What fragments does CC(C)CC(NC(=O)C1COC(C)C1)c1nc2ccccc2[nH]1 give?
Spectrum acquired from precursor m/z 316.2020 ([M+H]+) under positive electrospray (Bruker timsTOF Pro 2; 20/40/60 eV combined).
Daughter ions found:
#peak_mz|I(rel) %
83.050|2
92.050|5
104.050|5
119.061|10
131.061|64
132.068|45
145.077|30
171.093|3
172.100|5
187.124|97
204.150|7
316.203|100
CCS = 179.8
